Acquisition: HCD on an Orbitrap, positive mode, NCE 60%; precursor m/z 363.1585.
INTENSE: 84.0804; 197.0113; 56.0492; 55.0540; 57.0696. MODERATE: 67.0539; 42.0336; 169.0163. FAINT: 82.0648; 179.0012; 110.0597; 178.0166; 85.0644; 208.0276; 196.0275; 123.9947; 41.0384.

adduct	[M+H]+
neutral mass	362.1510
precursor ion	C18H24ClN4O2+
fragments	84.0804 C5H10N+, 67.0539 C5H7+, 57.0696 C4H9+, 56.0492 C3H6N+, 55.0540 C4H7+
diagnostic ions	84.0804 = tetrahydropyridinium (piperidine type), 57.0696 = butyl cation
formula	C18H23ClN4O2
rdbe	9
groups	amide, pyridine, piperidine, pyrazole, aryl chloride
smiles	CC(C)CC(=O)N1CCC(NC(=O)c2cc3cc(Cl)ccn3n2)CC1
